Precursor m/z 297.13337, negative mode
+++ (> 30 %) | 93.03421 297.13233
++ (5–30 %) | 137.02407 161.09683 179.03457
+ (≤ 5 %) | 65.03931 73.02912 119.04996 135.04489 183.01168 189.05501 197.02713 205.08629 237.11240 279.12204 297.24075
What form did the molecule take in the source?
[M-H]-
Monoisotopic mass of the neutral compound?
298.1416
Which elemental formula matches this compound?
C15H22O6
What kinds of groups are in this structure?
carboxylic acid, phenol, alcohol, benzene ring
So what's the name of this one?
3-hydroxy-4-(2,6,7-trihydroxy-6-methylheptan-2-yl)benzoic acid
Structure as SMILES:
CC(O)(CO)CCCC(C)(O)c1ccc(C(=O)O)cc1O
MS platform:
Orbitrap ID-X
CE:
NCE 20/45/60 merged
